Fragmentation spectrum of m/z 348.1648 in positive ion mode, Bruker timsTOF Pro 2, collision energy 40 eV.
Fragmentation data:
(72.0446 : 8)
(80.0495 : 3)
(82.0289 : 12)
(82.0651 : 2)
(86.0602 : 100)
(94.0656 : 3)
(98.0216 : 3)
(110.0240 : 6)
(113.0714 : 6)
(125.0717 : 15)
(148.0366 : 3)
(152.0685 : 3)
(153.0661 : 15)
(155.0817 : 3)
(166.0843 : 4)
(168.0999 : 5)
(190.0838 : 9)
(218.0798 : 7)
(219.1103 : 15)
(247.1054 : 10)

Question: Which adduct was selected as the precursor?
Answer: [M+H]+
Question: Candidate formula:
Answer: C14H20F3N5O2
Question: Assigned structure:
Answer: CN(C)C(=O)Cn1cc(C(=O)N2CCCCCC2C(F)(F)F)nn1
